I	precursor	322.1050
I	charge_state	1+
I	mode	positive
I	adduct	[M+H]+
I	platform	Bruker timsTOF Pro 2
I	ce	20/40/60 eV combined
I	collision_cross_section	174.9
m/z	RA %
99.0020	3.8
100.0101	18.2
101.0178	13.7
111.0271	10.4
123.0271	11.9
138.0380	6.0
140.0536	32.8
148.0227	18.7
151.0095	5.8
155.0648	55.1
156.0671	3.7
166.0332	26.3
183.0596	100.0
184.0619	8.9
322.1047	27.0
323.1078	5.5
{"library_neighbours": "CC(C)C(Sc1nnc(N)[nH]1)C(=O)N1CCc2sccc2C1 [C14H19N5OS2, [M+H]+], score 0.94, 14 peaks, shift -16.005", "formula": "C15H19N3OS2", "fragments": "183.0596 C8H11N2OS+; 166.0332 C8H8NOS+; 155.0648 C7H11N2S+; 148.0227 C8H6NS+; 140.0536 C7H10NS+", "groups": "amide, thioether, thiophene, imidazole", "smiles": "CC(C)C(Sc1ncc[nH]1)C(=O)N1CCc2sccc2C1", "name": "2-(1H-imidazol-2-ylsulfanyl)-3-methyl-1-{4H,5H,6H,7H-thieno[3,2-c]pyridin-5-yl}butan-1-one"}
